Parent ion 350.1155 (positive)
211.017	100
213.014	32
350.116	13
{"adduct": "[M+H]+", "formula": "C18H20ClNO4", "precursor_ion": "C18H21ClNO4+", "fragments": "211.017 C10H8ClO3+", "smiles": "C#CC(NC(=O)c1cc(Cl)c2c(c1)OCCCO2)C1CCOCC1", "instrument": "Bruker timsTOF Pro 2", "collision_energy": "20 eV", "ccs": "183.1"}
